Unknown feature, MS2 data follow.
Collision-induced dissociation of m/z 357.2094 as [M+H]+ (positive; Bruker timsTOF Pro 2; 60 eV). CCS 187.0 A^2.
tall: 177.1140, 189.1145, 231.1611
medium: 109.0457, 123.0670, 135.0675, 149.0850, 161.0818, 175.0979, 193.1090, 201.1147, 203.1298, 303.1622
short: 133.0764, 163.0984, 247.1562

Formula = C20H25FN4O
Smiles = OCC1(Cc2ccc(F)cc2)CCN(c2cc(NCC3CC3)ncn2)C1
Name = (1-{6-[(cyclopropylmethyl)amino]pyrimidin-4-yl}-3-[(4-fluorophenyl)methyl]pyrrolidin-3-yl)methanol
